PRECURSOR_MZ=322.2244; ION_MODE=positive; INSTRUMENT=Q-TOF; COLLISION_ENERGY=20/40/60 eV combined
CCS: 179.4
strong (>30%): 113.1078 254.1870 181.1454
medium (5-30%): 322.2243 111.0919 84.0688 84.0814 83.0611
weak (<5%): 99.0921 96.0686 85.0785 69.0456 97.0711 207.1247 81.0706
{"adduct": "[M+H]+", "candidate_formulas": "C16H27N5O2 (+2.0 ppm), C14H32N3O3P (-3.1 ppm), C16H35NOS2 (+3.5 ppm), C14H26F3N5 (+9.6 ppm); 10 CHNOPSFCl formulas within 10 ppm", "formula": "C16H27N5O2", "fragments": "254.1870 C13H24N3O2+; 181.1454 C9H17N4+; 113.1078 C6H13N2+; 111.0919 C6H11N2+; 84.0814 C5H10N+; 84.0688 C4H8N2+; 83.0611 C4H7N2+", "rdbe": "6", "smiles": "CCN1CCN(C(=O)NCC2CCCCO2)CC1c1ncc[nH]1"}
